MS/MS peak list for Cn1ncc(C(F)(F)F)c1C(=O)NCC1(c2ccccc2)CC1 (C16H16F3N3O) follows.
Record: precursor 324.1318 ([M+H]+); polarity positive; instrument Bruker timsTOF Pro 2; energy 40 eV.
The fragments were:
m/z,height
91.0547,33
103.0549,5
116.0628,6
129.0709,6
131.0423,34
131.0865,29
134.0357,10
149.0329,16
151.0485,90
154.0420,6
177.0278,100
194.0544,11
